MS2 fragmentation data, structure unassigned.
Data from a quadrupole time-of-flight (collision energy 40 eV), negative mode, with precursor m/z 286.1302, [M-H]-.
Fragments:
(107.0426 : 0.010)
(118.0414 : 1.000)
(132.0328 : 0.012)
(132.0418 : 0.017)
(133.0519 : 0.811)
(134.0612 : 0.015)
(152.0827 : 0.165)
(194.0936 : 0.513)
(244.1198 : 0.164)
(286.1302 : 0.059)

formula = C14H17N5O2
smiles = CC(=O)N1CCC(C(=O)Nc2nnc3ccccn23)CC1
